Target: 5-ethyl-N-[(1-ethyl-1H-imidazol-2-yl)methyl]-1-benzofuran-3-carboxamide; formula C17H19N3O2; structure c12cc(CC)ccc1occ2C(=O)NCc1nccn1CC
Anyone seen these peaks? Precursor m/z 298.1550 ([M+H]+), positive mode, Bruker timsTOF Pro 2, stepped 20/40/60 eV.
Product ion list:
m/z 81.045;25[C4H5N2+] 91.055;13[C7H7+] 97.077;6[C5H9N2+] 102.047;7[C8H6+] 109.077;100[C6H9N2+] 115.055;19[C9H7+] 117.070;5[C9H9+] 130.042;18 158.037;5 173.060;99[C11H9O2+] 298.156;71[C17H20N3O2+]
